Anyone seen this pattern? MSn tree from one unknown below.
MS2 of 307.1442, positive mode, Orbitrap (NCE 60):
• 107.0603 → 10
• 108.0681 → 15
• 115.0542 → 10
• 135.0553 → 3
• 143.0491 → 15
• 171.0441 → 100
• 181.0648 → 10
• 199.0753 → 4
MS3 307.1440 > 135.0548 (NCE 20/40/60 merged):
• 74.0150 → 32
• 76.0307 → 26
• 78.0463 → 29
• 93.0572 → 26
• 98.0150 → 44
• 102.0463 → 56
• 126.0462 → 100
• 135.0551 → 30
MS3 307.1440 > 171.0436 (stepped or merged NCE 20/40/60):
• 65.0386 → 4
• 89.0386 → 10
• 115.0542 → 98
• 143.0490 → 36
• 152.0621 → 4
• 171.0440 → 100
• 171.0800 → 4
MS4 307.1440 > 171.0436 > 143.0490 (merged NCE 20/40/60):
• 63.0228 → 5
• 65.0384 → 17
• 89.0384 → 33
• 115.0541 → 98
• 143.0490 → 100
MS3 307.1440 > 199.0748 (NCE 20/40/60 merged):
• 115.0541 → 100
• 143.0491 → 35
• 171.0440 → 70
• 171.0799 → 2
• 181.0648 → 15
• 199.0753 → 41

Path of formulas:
C19H19N2O2+ -(C12H12O)-> C7H7N2O+
C19H19N2O2+ -(C8H12N2)-> C11H7O2+ -(CO)-> C10H7O+
C19H19N2O2+ -(C6H8N2)-> C13H11O2+
1. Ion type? [M+H]+
2. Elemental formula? C19H18N2O2
3. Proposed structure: CCOc1ccc2ccccc2c1C(=O)NCc1cccnc1
